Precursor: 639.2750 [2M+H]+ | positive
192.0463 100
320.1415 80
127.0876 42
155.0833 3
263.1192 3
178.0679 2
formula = C16H18FN3O3
fragments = 127.0876 C6H11N2O+
groups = amide; lactam; methoxy; benzene ring; indole; piperazine; aryl fluoride
smiles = CCN1CCN(C(=O)c2cc3c(OC)ccc(F)c3[nH]2)CC1=O
instrument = Bruker timsTOF Pro 2
collision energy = 40 eV
ccs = 232.8
